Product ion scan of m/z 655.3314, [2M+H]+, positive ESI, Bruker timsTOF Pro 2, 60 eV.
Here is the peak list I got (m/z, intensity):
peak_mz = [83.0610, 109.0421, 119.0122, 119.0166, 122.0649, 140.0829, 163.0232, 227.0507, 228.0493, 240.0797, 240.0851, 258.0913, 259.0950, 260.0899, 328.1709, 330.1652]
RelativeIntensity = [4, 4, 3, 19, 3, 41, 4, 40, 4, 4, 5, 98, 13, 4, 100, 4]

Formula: C15H25N3O3S
Precursor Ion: C30H51N6O6S2+
Fragments: 240.0797 C10H14N3O2S+, 140.0829 C6H10N3O+, 119.0166 C4H7O2S+, 83.0610 C4H7N2+
Groups: amide, sulfone, pyrazole
Smiles: CCC(CC)N(C)C(=O)c1cnn(C2CCS(=O)(=O)C2)c1C
